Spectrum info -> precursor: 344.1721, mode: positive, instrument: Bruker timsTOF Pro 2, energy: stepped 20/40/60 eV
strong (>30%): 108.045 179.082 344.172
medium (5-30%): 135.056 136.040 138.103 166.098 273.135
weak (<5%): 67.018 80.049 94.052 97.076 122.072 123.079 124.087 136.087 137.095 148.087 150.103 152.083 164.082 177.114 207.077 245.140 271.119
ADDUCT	[M+H]+
FORMULA	C17H21N5O3
SMILES	Cc1cc(C(=O)N2CCOC(c3ccnc(N(C)C)n3)C2)cc(O)n1
